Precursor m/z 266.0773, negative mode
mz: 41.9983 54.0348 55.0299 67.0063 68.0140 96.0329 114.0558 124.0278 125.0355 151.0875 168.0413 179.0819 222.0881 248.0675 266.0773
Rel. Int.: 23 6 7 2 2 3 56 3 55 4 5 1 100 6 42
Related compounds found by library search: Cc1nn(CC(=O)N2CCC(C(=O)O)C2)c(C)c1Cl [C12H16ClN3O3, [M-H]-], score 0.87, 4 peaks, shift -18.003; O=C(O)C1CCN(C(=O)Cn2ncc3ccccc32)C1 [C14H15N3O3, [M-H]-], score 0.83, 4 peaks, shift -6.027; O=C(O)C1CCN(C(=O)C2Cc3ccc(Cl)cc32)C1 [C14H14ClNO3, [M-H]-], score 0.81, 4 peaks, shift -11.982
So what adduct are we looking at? [M-H]-
Neutral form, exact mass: 267.0855
Which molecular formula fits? C11H13N3O5
What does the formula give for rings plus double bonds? 7
Enter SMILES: Cn1c(=O)[nH]cc(C(=O)N2CCCC2C(=O)O)c1=O
Instrument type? Orbitrap ID-X, MSn scans merged into one pseudo-MS2
Energy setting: NCE 20/30/40/60 merged
